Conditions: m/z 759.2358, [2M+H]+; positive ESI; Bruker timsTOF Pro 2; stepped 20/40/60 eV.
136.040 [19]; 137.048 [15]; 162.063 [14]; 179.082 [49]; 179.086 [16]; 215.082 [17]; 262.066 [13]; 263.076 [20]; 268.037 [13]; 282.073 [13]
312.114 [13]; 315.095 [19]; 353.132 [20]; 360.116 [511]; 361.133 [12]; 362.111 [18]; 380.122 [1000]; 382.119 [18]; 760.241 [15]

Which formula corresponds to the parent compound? C18H16F3N3O3. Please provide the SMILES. Cc1cc(C(=O)N2CCNC(=O)C2c2ccc(C(F)(F)F)cc2)cc(O)n1.
